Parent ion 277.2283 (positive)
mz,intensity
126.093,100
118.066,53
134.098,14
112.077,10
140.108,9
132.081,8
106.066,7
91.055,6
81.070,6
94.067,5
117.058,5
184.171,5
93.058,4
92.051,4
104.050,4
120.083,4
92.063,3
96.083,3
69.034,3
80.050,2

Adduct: [M+H]+
Formula: C17H28N2O
Precursor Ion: C17H29N2O+
Fragments: 134.098 C9H12N+, 126.093 C7H12NO+, 118.066 C8H8N+
Rdbe: 5
Smiles: CCCC(C)(CC)C(=O)NCC(C)Nc1ccccc1
Instrument: Bruker timsTOF Pro 2
Collision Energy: 60 eV
Ccs: 171.0
